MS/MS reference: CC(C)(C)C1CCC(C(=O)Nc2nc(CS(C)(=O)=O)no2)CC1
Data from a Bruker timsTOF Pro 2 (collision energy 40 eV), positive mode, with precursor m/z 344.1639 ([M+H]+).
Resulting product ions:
69.070 6 C5H9+
81.001 4 CH5O2S+
81.070 7 C6H9+
83.086 67 C6H11+
97.102 9 C7H13+
98.035 3 C3H4N3O+
99.043 50
135.023 3
178.029 100
180.024 5
